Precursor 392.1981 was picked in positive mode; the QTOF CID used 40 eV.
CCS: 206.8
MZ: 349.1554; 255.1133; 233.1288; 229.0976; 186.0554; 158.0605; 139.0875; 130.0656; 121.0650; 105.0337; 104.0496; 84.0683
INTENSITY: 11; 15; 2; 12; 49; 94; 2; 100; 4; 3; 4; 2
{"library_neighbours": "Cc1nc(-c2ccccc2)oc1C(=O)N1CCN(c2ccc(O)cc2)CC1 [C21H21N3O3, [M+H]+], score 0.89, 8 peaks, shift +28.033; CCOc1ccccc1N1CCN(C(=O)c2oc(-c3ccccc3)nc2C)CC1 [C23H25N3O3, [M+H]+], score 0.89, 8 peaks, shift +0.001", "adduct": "[M+H]+", "formula": "C23H25N3O3", "fragments": "255.1133 C15H15N2O2+; 229.0976 C13H13N2O2+; 186.0554 C11H8NO2+; 158.0605 C10H8NO+; 130.0656 C9H8N+", "smiles": "Cc1nc(-c2ccccc2)oc1C(=O)N1CCN(CCOc2ccccc2)CC1"}
